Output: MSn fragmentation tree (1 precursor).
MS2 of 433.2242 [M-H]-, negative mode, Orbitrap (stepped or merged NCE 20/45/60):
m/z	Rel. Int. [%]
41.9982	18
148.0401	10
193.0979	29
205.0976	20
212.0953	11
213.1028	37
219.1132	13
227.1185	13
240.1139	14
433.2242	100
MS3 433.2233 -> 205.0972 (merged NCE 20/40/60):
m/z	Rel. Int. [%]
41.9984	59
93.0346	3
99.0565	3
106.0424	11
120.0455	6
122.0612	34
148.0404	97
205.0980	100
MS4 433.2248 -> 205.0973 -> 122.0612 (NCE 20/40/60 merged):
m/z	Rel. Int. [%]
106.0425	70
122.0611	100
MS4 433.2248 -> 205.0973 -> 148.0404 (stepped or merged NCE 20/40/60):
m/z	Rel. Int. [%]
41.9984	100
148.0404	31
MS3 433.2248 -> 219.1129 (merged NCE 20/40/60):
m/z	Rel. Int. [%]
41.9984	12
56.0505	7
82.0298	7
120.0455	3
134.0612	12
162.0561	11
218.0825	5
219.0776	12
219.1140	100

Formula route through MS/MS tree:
C25H29N4O3- -(C14H16N2O)-> C11H13N2O2- -(C4H5NO)-> C7H8NO-
C25H29N4O3- -(C14H16N2O)-> C11H13N2O2- -(C3H7N)-> C8H6NO2-
C25H29N4O3- -(C13H14N2O)-> C12H15N2O2-
Molecular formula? C25H30N4O3. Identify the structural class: Organic acids and derivatives > Carboxylic acids and derivatives. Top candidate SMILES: COc1cccc(CNC(=O)CN2CCC3(CC2)N=C(c2ccc(C)c(C)c2)C(=O)N3)c1.
